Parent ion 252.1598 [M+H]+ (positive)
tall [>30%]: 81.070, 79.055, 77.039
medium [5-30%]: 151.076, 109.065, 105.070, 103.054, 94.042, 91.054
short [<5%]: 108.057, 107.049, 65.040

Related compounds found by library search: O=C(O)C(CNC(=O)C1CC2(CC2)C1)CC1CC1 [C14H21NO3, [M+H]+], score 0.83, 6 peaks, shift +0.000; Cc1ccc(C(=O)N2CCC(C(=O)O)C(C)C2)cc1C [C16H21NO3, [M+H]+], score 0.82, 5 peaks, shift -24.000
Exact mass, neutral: 251.1521
Which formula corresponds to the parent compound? C14H21NO3
Which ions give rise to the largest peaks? 151.076 C9H11O2+, 109.065 C7H9O+, 105.070 C8H9+, 103.054 C8H7+, 94.042 C6H6O+, 81.070 C6H9+, 79.055 C6H7+, 77.039 C6H5+
Substructure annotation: amide, furan
2D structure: Cc1oc(C(C)C)cc1C(=O)NCC1CCCO1
Which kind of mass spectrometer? Bruker timsTOF Pro 2
Energy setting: 60 eV
CCS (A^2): 163.6
